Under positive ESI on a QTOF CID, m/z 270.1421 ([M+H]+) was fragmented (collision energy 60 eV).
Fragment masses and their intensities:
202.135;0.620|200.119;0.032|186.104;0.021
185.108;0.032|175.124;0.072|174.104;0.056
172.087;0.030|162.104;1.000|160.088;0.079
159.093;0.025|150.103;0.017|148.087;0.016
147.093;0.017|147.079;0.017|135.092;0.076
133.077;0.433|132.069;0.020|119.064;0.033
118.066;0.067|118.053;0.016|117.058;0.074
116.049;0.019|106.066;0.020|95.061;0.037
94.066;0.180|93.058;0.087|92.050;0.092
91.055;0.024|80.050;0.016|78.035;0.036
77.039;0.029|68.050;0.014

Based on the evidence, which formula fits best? C13H17F2N3O. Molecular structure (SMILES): Cc1cc(N2CCC(OC(F)F)C2)nc(C2CC2)n1.
